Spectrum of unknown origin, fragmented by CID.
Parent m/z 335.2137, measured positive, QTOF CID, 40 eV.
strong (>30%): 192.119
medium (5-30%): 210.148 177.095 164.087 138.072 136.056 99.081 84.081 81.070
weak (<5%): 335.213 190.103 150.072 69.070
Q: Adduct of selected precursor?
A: [M+H]+
Q: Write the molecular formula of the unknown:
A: C19H27FN2O2
Q: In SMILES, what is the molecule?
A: Cc1cc(F)ccc1N1CCCC(NC(=O)C2(C)CCOCC2)C1
